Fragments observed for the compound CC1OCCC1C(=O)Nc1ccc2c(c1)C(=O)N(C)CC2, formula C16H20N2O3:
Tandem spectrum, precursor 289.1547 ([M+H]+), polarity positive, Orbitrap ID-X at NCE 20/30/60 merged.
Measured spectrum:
69.033=0.17 "C4H5O+"
69.070=0.03 "C5H9+"
104.049=0.06 "C7H6N+"
118.065=0.03 "C8H8N+"
120.081=0.25 "C8H10N+"
128.049=0.04 "C9H6N+"
132.044=0.24 "C8H6NO+"
132.081=0.12 "C9H10N+"
146.060=0.14 "C9H8NO+"
160.076=0.13 "C10H10NO+"
175.087=0.04 "C10H11N2O+"
177.102=1.00 "C10H13N2O+"
203.081=0.34 "C11H11N2O2+"
203.117=0.03 "C12H15N2O+"
271.144=0.07 "C16H19N2O2+"
289.154=0.33 "C16H21N2O3+"
